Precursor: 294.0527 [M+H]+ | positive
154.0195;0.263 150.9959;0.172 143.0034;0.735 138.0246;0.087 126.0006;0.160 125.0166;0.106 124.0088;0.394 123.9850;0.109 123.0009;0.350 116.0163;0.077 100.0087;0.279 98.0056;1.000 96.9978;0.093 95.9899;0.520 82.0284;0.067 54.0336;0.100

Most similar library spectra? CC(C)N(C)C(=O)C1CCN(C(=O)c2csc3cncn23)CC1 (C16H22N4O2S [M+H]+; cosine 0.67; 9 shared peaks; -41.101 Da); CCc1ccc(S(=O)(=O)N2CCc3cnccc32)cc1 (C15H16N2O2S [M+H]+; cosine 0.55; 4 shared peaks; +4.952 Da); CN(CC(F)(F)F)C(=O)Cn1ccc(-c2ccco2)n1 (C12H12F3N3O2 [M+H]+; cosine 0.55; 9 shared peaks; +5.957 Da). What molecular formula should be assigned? C10H10F3N3O2S. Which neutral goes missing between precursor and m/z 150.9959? C4H8F3NO. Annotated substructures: amide; alcohol; imidazole; thiazole; trifluoromethyl. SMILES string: CC(O)(CNC(=O)c1csc2cncn12)C(F)(F)F. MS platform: Orbitrap ID-X. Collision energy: NCE 60.
